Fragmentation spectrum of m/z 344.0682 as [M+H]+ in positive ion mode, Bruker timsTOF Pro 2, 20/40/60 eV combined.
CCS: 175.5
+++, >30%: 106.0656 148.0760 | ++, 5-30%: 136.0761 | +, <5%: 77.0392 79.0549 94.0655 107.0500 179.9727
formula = C14H12F3N3O2S
smiles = n1csc(C(=O)NCc2ccc(NC(C)=O)cc2)c1C(F)(F)F
